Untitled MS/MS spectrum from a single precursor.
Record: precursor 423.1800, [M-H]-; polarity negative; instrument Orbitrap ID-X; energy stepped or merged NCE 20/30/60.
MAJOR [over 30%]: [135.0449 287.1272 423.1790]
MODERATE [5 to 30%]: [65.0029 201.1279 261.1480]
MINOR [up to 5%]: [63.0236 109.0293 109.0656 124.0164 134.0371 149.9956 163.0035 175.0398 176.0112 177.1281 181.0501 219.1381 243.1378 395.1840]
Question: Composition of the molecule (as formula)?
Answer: C25H28O6
Question: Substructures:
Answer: ketone, phenol, benzene ring, prenyl
Question: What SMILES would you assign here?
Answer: CC(C)=CCCC(C)=CCc1c(O)cc2c(c1O)C(=O)CC(c1ccc(O)c(O)c1)O2
Question: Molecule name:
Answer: Nymphaeol a
Question: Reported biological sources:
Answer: Paulownia tomentosa, Schizolaena hystrix, Macaranga alnifolia, Macaranga tanarius
